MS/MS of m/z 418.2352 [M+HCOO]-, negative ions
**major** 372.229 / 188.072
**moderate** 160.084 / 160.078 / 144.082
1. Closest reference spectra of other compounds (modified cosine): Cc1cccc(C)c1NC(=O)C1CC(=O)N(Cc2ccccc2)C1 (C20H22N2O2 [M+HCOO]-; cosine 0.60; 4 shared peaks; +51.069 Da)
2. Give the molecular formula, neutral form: C21H31N3O3
3. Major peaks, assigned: 372.229 C21H30N3O3-, 188.072 C11H10NO2-, 144.082 C10H10N-
4. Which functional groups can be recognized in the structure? amide, tertiary amine, benzene ring, piperidine, morpholine
5. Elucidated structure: Cc1cc(C)cc(C(=O)NCC(=O)N2CCC(CN3CCOCC3)CC2)c1
6. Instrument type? Bruker timsTOF Pro 2
7. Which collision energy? 40 eV
8. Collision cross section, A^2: 203.7
